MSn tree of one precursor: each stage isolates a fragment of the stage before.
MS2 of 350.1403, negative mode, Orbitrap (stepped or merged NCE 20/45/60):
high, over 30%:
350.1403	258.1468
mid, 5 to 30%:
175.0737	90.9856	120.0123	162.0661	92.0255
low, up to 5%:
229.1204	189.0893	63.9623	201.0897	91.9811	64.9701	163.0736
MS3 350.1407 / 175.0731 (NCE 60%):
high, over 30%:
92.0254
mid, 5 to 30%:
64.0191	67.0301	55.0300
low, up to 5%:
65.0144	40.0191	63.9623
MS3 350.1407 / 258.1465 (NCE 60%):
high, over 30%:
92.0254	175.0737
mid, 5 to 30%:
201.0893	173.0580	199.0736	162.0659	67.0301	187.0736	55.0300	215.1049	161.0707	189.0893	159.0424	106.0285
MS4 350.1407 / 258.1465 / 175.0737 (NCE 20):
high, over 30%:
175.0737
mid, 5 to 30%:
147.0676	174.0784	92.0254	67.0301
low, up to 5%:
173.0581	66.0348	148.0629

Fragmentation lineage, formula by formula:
C14H20N7O2S-, minus C7H13NO2S gives C7H7N6-
C14H20N7O2S-, minus C2H4O2S gives C12H16N7-, minus C5H9N gives C7H7N6-
1. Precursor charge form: [M-H]-
2. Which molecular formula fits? C14H21N7O2S
3. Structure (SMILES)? c1(N2CCC(N3CCCS3(=O)=O)CC2)nnc(-c2ccn[nH]2)n1C
